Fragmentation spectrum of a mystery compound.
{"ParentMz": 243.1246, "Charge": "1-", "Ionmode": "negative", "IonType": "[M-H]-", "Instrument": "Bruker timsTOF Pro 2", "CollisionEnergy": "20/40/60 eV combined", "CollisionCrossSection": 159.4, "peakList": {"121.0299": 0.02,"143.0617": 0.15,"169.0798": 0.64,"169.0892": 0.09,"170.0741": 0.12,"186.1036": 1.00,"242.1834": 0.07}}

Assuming [M-H]-, subtracting the adduct gives 243.1246 + 1.0073 = 244.1319 Da for the neutral.
Candidates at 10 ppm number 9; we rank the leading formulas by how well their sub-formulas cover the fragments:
C13H16N4O -2.2 ppm, 37%
C5H18ClFN8 -3.4 ppm, 36%
C10H17FN4O2 -6.9 ppm, 36%
C8H16F4N4 +3.1 ppm, 7%
C12H20O5 +3.3 ppm, 4%
C13H16N4O explains the most fragment signal, so it is taken as the formula (-2.2 ppm, 8 rings plus double bonds).
Fragment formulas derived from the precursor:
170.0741 C10H8N3-, loss of C3H7NO
169.0798 C11H9N2-, loss of C2H6N2O
143.0617 C9H7N2-, loss of C4H8N2O
Substructure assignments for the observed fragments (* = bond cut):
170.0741 *NC(*)c1nc(-c2ccccc2)c[nH]1
169.0798 *C(C)c1nc(-c2ccccc2)c[nH]1
143.0617 *c1nc(-c2ccccc2)c[nH]1
Answer: C13H16N4O, CNC(=O)NC(C)c1nc(-c2ccccc2)c[nH]1
